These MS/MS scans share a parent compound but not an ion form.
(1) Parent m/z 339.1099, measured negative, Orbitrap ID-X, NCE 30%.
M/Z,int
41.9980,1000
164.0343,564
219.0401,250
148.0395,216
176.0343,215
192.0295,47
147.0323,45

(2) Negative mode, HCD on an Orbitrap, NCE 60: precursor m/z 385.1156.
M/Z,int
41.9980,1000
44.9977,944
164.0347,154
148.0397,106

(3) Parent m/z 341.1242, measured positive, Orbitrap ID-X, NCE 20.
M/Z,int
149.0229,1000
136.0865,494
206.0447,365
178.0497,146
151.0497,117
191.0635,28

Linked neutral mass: 340.1172 from 339.1099 as [M-H]-, 340.1174 from 385.1156 as [M+HCOO]-, 340.1169 from 341.1242 as [M+H]+
FORMULA: C17H16N4O4
FRAGMENTS: from the [M+HCOO]- precursor, 164.0347 C8H6NO3-, 148.0397 C8H6NO2-, 44.9977 CHO2-, 41.9980 CNO-
SMILES: CCn1cccc1-c1noc(CNC(=O)c2ccc3c(c2)OCO3)n1
